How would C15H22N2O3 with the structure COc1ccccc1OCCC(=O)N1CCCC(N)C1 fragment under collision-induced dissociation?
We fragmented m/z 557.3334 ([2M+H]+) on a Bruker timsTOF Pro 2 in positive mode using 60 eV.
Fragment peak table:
84.0815   999 C5H10N+ | 122.0382   206 C7H6O2+ | 137.1084   217 C8H13N2+ | 155.1188   762 C8H15N2O+ | 262.1430   119 | 279.1703   175
Collision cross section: 219.3
